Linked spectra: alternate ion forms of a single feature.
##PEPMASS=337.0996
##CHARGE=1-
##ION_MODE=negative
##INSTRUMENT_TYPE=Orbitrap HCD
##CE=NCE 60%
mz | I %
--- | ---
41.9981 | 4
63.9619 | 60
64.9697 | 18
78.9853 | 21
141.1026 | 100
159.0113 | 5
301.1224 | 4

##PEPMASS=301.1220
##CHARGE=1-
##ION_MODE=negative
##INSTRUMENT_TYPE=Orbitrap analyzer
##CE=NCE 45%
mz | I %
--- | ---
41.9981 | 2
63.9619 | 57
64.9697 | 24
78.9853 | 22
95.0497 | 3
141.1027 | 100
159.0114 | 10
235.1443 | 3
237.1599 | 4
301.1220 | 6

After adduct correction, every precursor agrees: 302.1302 from 337.0996 as [M+Cl]-, 302.1293 from 301.1220 as [M-H]-.
Elemental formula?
C13H22N2O4S
What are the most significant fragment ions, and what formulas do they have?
from the [M-H]- precursor, 159.0114 C6H7O3S-, 141.1027 C7H13N2O-, 78.9853 CH3O2S-, 64.9697 HO2S-, 63.9619 O2S-
What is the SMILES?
O=C(CC1CCS(=O)(=O)C1)NNC(=O)C1CCCCC1
